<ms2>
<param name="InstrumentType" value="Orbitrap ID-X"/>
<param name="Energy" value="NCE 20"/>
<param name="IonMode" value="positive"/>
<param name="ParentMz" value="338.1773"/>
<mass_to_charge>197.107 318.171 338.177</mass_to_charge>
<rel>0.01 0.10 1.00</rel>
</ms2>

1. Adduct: [M+H]+
2. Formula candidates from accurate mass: C19H20FN5 (-0.7 ppm), C18H24FNO4 (+3.2 ppm), C18H27NO3S (-3.4 ppm), C16H21F2N5O (-4.1 ppm), C14H23N7OS (+4.6 ppm); 17 CHNOPSFCl formulas within 5 ppm
3. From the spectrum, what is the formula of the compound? C19H20FN5
4. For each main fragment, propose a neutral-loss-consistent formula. 318.171 C19H20N5+
5. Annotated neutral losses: FH (hydrogen fluoride) to 318.171
6. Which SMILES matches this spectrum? CCc1ncnc(N2CCC(c3ccc4cccnc4n3)CC2)c1F
